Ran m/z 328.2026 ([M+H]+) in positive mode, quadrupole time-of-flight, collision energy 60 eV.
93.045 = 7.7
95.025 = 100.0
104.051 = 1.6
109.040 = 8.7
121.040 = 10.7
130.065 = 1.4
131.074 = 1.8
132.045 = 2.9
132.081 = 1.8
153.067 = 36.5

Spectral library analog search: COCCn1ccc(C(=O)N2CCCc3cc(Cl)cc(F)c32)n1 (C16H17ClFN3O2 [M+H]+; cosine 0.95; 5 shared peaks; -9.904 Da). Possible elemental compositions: C19H25N3O2 (+2.0 ppm), C9H26FN9OS (-3.6 ppm), C14H31FNO4P (-6.6 ppm), C12H30FN5S2 (+8.1 ppm), C13H30ClN3O4 (+8.7 ppm); 27 CHNOPSFCl formulas within 10 ppm. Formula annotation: C19H25N3O2. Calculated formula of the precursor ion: C19H26N3O2+. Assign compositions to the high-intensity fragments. 153.067 C7H9N2O2+; 121.040 C6H5N2O+; 109.040 C5H5N2O+; 95.025 C4H3N2O+; 93.045 C5H5N2+. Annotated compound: 1-[1-(2-methoxyethyl)-1H-pyrazole-3-carbonyl]-2-(propan-2-yl)-1,2,3,4-tetrahydroquinoline. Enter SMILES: COCCn1ccc(C(=O)N2c3ccccc3CCC2C(C)C)n1.
